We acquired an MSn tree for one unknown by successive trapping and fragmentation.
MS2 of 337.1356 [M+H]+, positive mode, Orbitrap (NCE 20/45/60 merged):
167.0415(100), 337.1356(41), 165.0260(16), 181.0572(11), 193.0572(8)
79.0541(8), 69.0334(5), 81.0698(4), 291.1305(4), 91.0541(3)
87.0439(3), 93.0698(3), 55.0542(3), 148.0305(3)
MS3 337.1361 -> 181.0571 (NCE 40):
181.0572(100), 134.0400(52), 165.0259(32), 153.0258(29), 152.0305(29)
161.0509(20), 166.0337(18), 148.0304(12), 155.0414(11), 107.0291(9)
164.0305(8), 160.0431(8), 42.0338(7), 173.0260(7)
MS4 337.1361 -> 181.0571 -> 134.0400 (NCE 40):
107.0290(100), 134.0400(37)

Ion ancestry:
C17H19F2N2O3+ -(C8H12O3)-> C9H7F2N2+ -(CH2FN)-> C8H5FN+
{"formula": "C17H18F2N2O3", "smiles": "N#Cc1cc(F)c(N2CCC(C3CCC(C(=O)O)O3)CC2)c(F)c1"}
